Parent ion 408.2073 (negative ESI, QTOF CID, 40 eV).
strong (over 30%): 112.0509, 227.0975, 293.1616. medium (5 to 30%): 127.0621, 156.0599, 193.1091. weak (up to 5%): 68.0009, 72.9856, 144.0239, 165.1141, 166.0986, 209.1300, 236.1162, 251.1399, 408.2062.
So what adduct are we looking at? [M-H]-. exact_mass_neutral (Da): 409.2148. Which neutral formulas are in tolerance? C19H31N5O3S (-0.5 ppm), C13H30F3N5O6 (-0.6 ppm), C22H33FNO3P (-8.9 ppm), C16H27N9O4 (-9.8 ppm); 70 CHNOPSFCl formulas within 10 ppm. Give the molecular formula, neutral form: C19H31N5O3S. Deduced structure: CC(=O)N1CCC(CCC(=O)N(C)CC(=O)Nc2nnc(CC(C)C)s2)CC1.
